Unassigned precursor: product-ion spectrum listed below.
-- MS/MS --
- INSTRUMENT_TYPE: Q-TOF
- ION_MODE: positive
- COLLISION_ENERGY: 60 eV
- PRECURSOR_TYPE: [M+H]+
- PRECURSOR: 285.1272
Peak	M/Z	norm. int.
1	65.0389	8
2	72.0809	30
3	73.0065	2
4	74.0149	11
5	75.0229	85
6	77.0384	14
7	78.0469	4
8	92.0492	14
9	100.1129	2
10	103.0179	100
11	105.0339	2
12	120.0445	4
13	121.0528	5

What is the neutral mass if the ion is [M+H]+? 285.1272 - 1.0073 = 284.1199 Da.
29 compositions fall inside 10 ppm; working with C13H20N2O3S (+1.6 ppm; RDBE 5).
The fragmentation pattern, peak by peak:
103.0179 C7H3O+, loss of C6H18N2O2S
92.0492 C6H6N+, loss of C7H15NO3S
77.0384 C6H5+, loss of C7H16N2O3S; phenyl
75.0229 C6H3+, loss of C7H18N2O3S
72.0809 C4H10N+, loss of C9H11NO3S
Fragment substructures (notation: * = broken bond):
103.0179 *C(=O)c1ccc(*)cc1
77.0384 *c1ccc(*)cc1
75.0229 *c1ccc(*)cc1
The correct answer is 4-(dipropylsulfamoyl)benzamide, C13H20N2O3S, SMILES CCCN(CCC)S(=O)(=O)c1ccc(C(N)=O)cc1.
